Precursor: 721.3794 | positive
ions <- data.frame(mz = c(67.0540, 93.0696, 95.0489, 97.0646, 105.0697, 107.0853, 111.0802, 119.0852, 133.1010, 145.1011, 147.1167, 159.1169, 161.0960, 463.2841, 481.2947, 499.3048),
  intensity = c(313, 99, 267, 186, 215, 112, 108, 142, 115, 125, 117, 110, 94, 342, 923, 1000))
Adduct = [M+H]+
Formula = C38H56O13
Precursor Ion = C38H57O13+
Class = Steroids and steroid derivatives / Steroidal glycosides
Name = Arvenin I
Smiles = OC1C(CO)OC(OC2CC3C(=CCC4C3(C)C(=O)CC3(C)C(C(C)(O)C(=O)C=CC(C)(C)OC(C)=O)C(O)CC43C)C(C)(C)C2=O)C(O)C1O
Instrument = Orbitrap ID-X, MSn scans merged into one pseudo-MS2
Collision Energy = merged NCE 15/20/40/60
